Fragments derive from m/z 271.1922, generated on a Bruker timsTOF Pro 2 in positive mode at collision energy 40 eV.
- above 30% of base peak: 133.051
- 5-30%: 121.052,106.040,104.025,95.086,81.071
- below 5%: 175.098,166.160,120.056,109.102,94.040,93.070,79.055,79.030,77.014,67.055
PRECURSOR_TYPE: [M+H]+
State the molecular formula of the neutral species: C16H22N4
Translate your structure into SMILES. N#Cc1cnc(N2CCCC2CCC2CCCC2)cn1
